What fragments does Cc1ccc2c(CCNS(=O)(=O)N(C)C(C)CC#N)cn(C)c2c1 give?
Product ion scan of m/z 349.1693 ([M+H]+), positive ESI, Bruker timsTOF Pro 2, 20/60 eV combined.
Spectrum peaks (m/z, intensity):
m/z 124.0507 (100); m/z 146.0708 (30); m/z 165.0687 (36) C5H13N2O2S+; m/z 181.1026 (44); m/z 349.1703 (72) C17H25N4O2S+
CCS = 186.6
